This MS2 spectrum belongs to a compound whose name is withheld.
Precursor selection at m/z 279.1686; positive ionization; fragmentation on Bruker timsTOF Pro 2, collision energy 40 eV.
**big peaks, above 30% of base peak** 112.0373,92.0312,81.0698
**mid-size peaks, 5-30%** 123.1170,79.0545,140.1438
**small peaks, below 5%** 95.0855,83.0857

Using [M+H]+, the arithmetic 279.1686 - 1.0073 gives 278.1613 Da for M.
We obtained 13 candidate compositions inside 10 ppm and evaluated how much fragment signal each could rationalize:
C9H23N6O2P -2.5 ppm, 100%
C13H21F3N2O +2.6 ppm, 100%
C10H22N4O5 +8.3 ppm, 96%
Spectrum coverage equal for C13H21F3N2O and C9H23N6O2P. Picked C13H21F3N2O, +2.6 ppm, RDBE 3.
MS2 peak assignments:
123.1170 C9H15+, loss of C4H7F3N2O
112.0373 C3H5F3N+, loss of C10H17NO
92.0312 C3H4F2N+, loss of C10H18FNO
81.0698 C6H9+, loss of C7H13F3N2O
79.0545 C6H7+, loss of C7H15F3N2O
Structural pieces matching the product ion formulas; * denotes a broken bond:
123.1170 *C1CC1C1CCCCC1
112.0373 *CNCC(F)(F)F
81.0698 *C1CCCCC1
Note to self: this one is O=C(CNCC(F)(F)F)NC1CC1C1CCCCC1, C13H21F3N2O.
